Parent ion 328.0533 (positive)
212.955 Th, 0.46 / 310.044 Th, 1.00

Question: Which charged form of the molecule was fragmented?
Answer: [M+H]+
Question: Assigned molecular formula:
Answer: C14H18BrNO3
Question: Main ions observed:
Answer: 310.044 C14H17BrNO2+; 212.955 C8H6BrO2+
Question: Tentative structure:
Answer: COc1ccc(Br)c(C(=O)NCC2(O)CCCC2)c1
Question: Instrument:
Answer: Orbitrap ID-X
Question: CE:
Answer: NCE 15
